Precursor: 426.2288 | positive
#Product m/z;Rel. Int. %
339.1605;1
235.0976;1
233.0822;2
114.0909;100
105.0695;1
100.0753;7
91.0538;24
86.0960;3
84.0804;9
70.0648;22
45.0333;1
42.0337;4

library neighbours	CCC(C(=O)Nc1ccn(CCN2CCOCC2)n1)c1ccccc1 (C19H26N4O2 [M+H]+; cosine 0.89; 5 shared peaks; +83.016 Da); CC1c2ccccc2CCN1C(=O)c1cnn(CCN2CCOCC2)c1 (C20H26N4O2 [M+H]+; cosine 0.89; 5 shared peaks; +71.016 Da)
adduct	[M+H]+
formula	C26H27N5O
rdbe	16
smiles	Cc1c(Cc2ccccc2)c(NCCN2CCOCC2)n2c(nc3ccccc32)c1C#N
instrument	Orbitrap ID-X
collision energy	60% (normalized)
